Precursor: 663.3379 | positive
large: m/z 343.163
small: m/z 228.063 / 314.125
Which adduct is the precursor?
[2M+Na]+
Based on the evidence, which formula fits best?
C17H24N2O4
Main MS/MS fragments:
343.163 C17H24N2NaO4+
Name:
N-[2-(2,6-dimethylmorpholin-4-yl)-2-oxoethyl]-2-ethoxybenzamide
Putative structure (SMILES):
CCOc1ccccc1C(=O)NCC(=O)N1CC(C)OC(C)C1
Which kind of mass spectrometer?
Bruker timsTOF Pro 2
CE:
60 eV
CCS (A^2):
260.0
